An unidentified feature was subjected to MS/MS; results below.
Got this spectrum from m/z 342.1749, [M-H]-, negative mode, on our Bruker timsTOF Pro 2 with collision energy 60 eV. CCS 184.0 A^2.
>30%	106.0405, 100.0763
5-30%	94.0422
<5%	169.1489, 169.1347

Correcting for [M-H]-, the parent compound comes out at 342.1749 + 1.0073 = 343.1822 Da.
Of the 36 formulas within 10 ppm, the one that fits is C15H23F2N5O2 (+0.6 ppm, RDBE 6).
Main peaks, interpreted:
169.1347 C9H17N2O-, loss of C6H5F2N3O
106.0405 C5H4N3-, loss of C10H18F2N2O2
100.0763 C5H10NO-, loss of C10H12F2N4O
Solution: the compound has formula C15H23F2N5O2 and SMILES O=C(NCc1nccn1C(F)F)N1CCN(C(=O)C(C)(C)C)CC1.
